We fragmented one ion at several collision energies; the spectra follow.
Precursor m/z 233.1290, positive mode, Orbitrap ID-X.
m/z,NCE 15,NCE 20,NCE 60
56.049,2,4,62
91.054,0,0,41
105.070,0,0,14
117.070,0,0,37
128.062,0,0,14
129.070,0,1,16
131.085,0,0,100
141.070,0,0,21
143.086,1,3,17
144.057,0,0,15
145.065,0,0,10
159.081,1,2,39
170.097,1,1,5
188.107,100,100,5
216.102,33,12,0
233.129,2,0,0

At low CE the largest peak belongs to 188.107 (C12H14NO+); by high CE, 131.085 (C10H11+) is largest.
ADDUCT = [M+H]+
FORMULA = C13H16N2O2
SMILES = C1(=O)CC(c2ccccc2)C(C)N1CC(N)=O
NAME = E1R
